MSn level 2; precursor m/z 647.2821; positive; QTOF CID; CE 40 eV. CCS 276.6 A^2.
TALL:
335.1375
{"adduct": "[2M+Na]+", "formula": "C18H20N2O3", "fragments": "335.1375 C18H20N2NaO3+", "rdbe": "10"}
